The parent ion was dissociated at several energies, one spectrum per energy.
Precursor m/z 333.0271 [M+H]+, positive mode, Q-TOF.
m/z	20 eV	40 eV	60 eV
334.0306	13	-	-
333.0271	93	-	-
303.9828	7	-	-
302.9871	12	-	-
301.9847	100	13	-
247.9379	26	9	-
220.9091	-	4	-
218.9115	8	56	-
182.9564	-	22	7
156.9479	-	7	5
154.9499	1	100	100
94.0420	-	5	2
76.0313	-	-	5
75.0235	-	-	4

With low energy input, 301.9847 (C11H13BrNO2S+) is the prominent product ion; with high energy input, 154.9499 (C6H4Br+) is.
Question: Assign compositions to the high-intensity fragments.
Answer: 301.9847 C11H13BrNO2S+, 247.9379 C7H7BrNO2S+, 218.9115 C6H4BrO2S+, 154.9499 C6H4Br+
Question: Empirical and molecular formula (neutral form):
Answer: C12H17BrN2O2S
Question: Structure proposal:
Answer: CNC1CCCN(S(=O)(=O)c2ccccc2Br)C1
